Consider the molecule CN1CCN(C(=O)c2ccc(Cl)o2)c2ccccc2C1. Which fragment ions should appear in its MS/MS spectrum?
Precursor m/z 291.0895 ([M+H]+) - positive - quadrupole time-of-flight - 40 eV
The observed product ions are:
m/z       rel_int   Ion
-----------------------------
128.9742  100       C5H2ClO2+
132.0812  99        C9H10N+
117.0577  96        C8H7N+
186.0319  30        C8H9ClNO2+
94.0657   26        C6H8N+
170.0605  17        C11H8NO+
91.0546   15        C7H7+
105.0706  14        C8H9+
130.0656  13        C9H8N+
162.1153  12        C10H14N2+
170.0967  11        C12H12N+
106.0667  8         C7H8N+
184.0758  8         C12H10NO+
168.0815  8         C12H10N+
155.0731  7         C11H9N+
131.0733  7         C9H9N+
CCS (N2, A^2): 162.8
